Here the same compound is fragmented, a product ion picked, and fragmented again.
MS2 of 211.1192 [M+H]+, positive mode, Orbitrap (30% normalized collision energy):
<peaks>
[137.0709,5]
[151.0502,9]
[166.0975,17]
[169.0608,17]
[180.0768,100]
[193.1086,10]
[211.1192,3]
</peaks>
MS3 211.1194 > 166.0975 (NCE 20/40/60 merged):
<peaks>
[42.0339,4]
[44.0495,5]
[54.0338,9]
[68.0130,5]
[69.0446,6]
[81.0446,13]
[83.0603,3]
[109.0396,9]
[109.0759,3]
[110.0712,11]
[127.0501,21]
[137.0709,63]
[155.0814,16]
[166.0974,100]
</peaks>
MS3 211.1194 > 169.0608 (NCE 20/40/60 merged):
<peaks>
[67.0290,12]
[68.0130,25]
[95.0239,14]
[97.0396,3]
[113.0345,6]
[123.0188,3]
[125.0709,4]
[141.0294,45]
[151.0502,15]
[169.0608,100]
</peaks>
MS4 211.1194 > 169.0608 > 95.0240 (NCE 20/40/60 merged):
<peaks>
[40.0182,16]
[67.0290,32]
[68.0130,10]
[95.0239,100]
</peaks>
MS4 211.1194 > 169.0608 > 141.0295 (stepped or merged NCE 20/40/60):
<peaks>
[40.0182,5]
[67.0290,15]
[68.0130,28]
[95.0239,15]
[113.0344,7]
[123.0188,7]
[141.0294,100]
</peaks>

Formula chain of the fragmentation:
C9H15N4O2+ -(CH3NO)-> C8H12N3O+
{"formula": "C9H14N4O2", "smiles": "CCn1cnc(C(=O)NC)c1C(=O)NC", "name": "Etimizol"}
